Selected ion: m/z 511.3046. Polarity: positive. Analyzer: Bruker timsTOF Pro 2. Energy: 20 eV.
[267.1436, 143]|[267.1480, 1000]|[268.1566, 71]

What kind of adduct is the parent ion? [2M+Na]+. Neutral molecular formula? C15H20N2O. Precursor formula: C30H40N4NaO2+. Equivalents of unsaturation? 7.
